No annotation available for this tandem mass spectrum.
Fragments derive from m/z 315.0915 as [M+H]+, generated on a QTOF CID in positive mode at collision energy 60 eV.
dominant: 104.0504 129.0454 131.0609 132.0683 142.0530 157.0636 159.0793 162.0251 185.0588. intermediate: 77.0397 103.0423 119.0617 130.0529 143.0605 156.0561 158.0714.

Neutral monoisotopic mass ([M+H]+): 315.0915 - 1.0073 = 314.0842 Da
formula_candidates=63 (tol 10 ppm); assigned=C15H14N4O2S; error=+1.5 ppm; rdbe=11
Diagnostic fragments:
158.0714 C9H8N3+, loss of C6H7NO2S
156.0561 C9H6N3+, loss of C6H9NO2S
143.0605 C9H7N2+, loss of C6H8N2O2S
142.0530 C9H6N2+, loss of C6H9N2O2S
77.0397 C6H5+, loss of C9H10N4O2S; phenyl
Likely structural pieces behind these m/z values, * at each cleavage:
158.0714 *Nc1c(*)cnn1-c1ccccc1
156.0561 *Nc1c(*)cnn1-c1ccccc1
143.0605 *c1cnn(-c2ccccc2)c1*
142.0530 *c1cnn(-c2ccccc2)c1*
The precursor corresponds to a C15H14N4O2S species with structure CSc1cnn(-c2ccccc2)c1NC(=O)Cc1ccon1.
